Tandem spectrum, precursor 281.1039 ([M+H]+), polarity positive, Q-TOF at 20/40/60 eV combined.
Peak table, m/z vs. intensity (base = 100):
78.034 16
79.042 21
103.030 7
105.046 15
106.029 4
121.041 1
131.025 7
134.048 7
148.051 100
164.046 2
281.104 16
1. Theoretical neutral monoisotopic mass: 280.0960
2. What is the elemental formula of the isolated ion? C15H13N4O2+
3. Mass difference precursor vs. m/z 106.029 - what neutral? C9H9N3O
4. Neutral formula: C15H12N4O2
5. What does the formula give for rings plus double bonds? 12
6. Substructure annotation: amide, benzene ring, pyridine
7. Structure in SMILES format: Cc1ccc(-c2nonc2NC(=O)c2cccnc2)cc1
